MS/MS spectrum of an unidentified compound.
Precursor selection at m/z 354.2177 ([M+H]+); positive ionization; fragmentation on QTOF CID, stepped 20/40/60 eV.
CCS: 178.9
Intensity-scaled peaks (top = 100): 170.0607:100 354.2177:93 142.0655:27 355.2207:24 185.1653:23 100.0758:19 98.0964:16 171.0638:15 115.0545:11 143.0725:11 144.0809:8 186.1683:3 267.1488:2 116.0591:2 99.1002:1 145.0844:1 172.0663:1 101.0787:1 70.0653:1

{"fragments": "185.1653 C10H21N2O+, 170.0607 C11H8NO+, 142.0655 C10H8N+, 100.0758 C5H10NO+, 98.0964 C6H12N+", "diagnostic_ions": "100.0758 = methylene-morpholinium", "formula": "C21H27N3O2", "groups": "amide; tertiary amine; benzene ring; pyridine; piperidine; morpholine", "smiles": "O=C(Cc1cnc2ccccc2c1)N1CCCC(CN2CCOCC2)C1"}
